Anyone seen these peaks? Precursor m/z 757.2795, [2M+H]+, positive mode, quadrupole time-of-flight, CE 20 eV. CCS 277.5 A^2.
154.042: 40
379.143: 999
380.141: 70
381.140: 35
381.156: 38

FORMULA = C19H23ClN2O4
PRECURSOR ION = C38H47Cl2N4O8+
RDBE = 9
GROUPS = carboxylic acid, amide, lactam, benzene ring, aryl chloride
NAME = 4-[2-(3-chlorophenyl)-1-methyl-5-oxopyrrolidine-3-amido]cyclohexane-1-carboxylic acid
SMILES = CN1C(=O)CC(C(=O)NC2CCC(C(=O)O)CC2)C1c1cccc(Cl)c1
